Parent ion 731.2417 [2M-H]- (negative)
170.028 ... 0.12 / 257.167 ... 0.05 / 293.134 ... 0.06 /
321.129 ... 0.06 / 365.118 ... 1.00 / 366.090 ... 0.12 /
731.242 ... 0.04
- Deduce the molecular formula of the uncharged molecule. C17H22N2O5S
- Which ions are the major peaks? 170.028 C7H8NO2S-
- Anyone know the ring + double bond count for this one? 8
- Please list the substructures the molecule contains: carboxylic acid; amide; sulfonamide; benzene ring; pyrrolidine
- Identify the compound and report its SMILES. Cc1cc(C(=O)N2C(C(=O)O)CC3CCCCC32)ccc1S(N)(=O)=O
- Name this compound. 1-(3-methyl-4-sulfamoylbenzoyl)-octahydro-1H-indole-2-carboxylic acid
- MS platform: Bruker timsTOF Pro 2
- Which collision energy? stepped 20/40/60 eV
- Collision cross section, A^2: 253.6
